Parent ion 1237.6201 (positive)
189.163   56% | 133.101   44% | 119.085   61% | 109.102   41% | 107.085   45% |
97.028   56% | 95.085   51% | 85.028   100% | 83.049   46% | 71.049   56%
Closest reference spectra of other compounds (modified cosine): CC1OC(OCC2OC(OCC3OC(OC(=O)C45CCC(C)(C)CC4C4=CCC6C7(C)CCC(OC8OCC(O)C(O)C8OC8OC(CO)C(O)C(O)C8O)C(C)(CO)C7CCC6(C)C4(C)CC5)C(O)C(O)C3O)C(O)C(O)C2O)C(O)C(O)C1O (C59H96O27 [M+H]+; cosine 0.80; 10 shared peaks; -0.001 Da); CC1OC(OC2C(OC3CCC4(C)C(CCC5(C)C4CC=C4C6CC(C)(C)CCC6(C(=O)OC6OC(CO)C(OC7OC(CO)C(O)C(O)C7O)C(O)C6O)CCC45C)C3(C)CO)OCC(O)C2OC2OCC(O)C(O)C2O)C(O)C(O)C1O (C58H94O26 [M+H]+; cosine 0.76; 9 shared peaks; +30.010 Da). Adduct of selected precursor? [M+H]+. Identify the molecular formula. C59H96O27. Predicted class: Lipids and lipid-like molecules > Prenol lipids > Terpene glycosides. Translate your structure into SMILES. C12(C)CCC3C(C)(CO)C(OC4OCC(O)C(OC5OC(CO)C(O)C(O)C5O)C4O)CCC3(C)C1CC=C1C3CC(C)(C)CCC3(C(=O)OC3OC(COC4OC(CO)C(OC5OC(C)C(O)C(O)C5O)C(O)C4O)C(O)C(O)C3O)CCC12C. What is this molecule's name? leiyemudanoside B. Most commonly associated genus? Akebia. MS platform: Orbitrap ID-X. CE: NCE 60.
